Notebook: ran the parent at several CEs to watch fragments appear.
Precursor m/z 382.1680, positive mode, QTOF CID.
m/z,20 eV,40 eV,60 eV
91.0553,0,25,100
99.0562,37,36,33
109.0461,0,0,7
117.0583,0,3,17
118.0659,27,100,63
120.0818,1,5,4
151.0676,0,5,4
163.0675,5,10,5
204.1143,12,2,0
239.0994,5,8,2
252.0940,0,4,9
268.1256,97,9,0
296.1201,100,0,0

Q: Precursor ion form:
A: [M+H]+
Q: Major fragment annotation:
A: 296.1201 C17H15FN3O+; 268.1256 C16H15FN3+; 163.0675 C9H8FN2+; 99.0562 C4H7N2O+
Q: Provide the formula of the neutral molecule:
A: C20H20FN5O2
Q: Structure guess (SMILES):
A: Cc1cc(-c2noc(CNc3ccccc3CN3CCNC3=O)n2)ccc1F
Q: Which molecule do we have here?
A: 1-{[2-({[3-(4-fluoro-3-methylphenyl)-1,2,4-oxadiazol-5-yl]methyl}amino)phenyl]methyl}imidazolidin-2-one
